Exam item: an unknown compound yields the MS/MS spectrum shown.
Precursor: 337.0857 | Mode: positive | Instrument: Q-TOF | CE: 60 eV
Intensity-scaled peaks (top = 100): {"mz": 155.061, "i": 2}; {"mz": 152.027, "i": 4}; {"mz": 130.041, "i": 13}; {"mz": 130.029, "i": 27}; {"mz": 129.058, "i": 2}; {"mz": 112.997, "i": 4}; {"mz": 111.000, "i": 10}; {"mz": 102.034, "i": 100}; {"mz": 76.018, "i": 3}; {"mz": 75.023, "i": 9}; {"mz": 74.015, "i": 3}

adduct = [M+H]+
formula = C18H13ClN4O
smiles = Cc1c(NC(=O)c2cccc(C#N)c2)cnn1-c1ccc(Cl)cc1
